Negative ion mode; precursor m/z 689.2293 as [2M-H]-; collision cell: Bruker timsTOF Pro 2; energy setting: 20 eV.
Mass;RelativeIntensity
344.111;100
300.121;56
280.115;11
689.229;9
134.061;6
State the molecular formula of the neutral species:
C19H17F2NO3
Proposed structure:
O=C(O)Cc1cccc(C(=O)NC2(c3c(F)cccc3F)CCC2)c1
Exam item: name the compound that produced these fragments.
2-(3-{[1-(2,6-difluorophenyl)cyclobutyl]carbamoyl}phenyl)acetic acid
